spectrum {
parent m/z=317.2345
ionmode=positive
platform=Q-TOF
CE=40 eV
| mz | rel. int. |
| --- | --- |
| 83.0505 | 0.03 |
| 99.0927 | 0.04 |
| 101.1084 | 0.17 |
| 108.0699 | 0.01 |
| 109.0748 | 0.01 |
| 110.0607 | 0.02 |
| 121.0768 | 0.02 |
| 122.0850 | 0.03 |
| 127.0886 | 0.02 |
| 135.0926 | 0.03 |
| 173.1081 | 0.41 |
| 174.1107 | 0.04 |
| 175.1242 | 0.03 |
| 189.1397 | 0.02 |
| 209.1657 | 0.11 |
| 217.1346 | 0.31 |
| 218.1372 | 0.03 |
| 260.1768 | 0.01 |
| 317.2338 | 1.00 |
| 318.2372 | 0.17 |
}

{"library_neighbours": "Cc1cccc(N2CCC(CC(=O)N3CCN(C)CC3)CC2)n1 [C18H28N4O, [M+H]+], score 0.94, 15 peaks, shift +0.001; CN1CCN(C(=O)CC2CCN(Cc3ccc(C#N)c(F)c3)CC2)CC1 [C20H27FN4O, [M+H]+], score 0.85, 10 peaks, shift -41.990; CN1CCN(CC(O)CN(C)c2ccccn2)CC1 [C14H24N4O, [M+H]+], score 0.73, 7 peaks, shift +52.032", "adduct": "[M+H]+", "formula": "C18H28N4O", "fragments": "217.1346 C13H17N2O+; 173.1081 C11H13N2+; 101.1084 C5H13N2+", "groups": "amide, tertiary amine, pyridine, piperidine, piperazine", "smiles": "Cc1cc(N2CCC(CC(=O)N3CCN(C)CC3)CC2)ccn1", "name": "1-(4-methylpiperazin-1-yl)-2-[1-(2-methylpyridin-4-yl)piperidin-4-yl]ethan-1-one"}
